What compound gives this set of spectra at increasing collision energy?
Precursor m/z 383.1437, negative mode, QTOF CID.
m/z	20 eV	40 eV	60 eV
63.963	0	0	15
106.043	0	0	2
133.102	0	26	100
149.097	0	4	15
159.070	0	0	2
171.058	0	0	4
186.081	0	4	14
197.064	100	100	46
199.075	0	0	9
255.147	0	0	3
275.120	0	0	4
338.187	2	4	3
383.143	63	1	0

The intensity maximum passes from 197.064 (C10H13O2S-) at low energy to 133.102 (C10H13-) at high energy.
Which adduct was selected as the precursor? [M-H]-. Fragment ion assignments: 197.064 C10H13O2S-; 186.081 C11H10N2O-; 133.102 C10H13-; 63.963 O2S-. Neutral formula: C21H24N2O3S. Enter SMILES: CCc1cc(=O)c2cc(NS(=O)(=O)c3ccc(CC(C)C)cc3)ccc2[nH]1.
